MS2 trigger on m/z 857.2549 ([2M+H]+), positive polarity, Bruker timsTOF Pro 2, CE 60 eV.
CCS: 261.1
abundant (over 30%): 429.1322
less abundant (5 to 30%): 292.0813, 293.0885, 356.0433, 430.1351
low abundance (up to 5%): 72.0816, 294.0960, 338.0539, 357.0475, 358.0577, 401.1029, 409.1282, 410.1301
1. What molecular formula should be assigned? C17H19F3N6O2S
2. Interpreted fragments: 294.0960 C13H11F3N5+; 72.0816 C4H10N+
3. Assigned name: N,N-diethyl-4-({[3-(trifluoromethyl)-[1,2,4]triazolo[4,3-b]pyridazin-6-yl]amino}methyl)benzene-1-sulfonamide
4. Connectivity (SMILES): c1cc(CNc2ccc3nnc(C(F)(F)F)n3n2)ccc1S(=O)(=O)N(CC)CC
